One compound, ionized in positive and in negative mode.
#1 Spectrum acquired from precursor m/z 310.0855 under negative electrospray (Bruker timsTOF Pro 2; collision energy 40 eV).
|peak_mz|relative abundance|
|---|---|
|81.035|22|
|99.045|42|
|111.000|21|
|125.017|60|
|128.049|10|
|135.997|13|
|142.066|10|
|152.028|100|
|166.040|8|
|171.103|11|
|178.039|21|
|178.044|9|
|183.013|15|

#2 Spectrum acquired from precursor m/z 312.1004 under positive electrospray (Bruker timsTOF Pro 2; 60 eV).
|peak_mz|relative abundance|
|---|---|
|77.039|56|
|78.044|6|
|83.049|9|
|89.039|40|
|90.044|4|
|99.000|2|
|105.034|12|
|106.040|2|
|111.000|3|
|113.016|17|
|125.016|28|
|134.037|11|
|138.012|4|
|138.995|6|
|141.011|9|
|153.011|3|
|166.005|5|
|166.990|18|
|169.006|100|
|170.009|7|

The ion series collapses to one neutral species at 311.0928 from 310.0855 as [M-H]-; 311.0931 from 312.1004 as [M+H]+.
FORMULA	C15H18ClNO4
FRAGMENTS	from the [M-H]- precursor, 152.028 C8H7ClN-; 125.017 C7H6Cl-; 111.000 C6H4Cl-; 99.045 C5H7O2-; 81.035 C5H5O-
SMILES	C(=O)(O)c1cccc(Cl)c1CN1CCOCC12CCOC2
